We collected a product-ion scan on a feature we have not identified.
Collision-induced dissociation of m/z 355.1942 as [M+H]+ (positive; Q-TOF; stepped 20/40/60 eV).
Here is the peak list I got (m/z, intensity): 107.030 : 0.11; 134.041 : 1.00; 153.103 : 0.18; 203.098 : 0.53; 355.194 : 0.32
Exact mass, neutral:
354.1856
Formula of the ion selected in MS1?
C20H24FN4O+
State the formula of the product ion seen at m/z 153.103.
C8H13N2O+
What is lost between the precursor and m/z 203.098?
C8H12N2O
State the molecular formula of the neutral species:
C20H23FN4O
Determine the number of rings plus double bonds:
11
Groups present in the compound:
tertiary amine, nitrile, benzene ring, pyridine, pyrrolidine, aryl fluoride
SMILES:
CN(C)Cc1cc(OC2CCN(Cc3cccc(C#N)c3F)C2)ccn1
